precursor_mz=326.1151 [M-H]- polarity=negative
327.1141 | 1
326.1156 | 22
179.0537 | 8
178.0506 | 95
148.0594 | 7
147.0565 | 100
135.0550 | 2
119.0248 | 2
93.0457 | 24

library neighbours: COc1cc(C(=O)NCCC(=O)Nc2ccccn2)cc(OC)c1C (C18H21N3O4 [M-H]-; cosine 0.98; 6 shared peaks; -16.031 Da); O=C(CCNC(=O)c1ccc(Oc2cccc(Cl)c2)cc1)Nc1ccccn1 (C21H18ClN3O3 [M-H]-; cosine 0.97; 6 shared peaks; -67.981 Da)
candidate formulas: C10H17N9O2S (-0.7 ppm), C17H17N3O4 (+1.4 ppm), C16H22ClNO4 (-4.2 ppm), C11H26N3O2PS2 (+6.0 ppm), C17H18ClN5 (-8.2 ppm); 49 CHNOPSFCl formulas within 10 ppm
formula: C17H17N3O4
fragments: 178.0506 C9H8NO3-, 147.0565 C8H7N2O-, 93.0457 C5H5N2-
rdbe: 11
smiles: COC(=O)c1cccc(C(=O)NCCC(=O)Nc2ccccn2)c1
instrument: Bruker timsTOF Pro 2
collision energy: 20 eV
ccs: 178.9
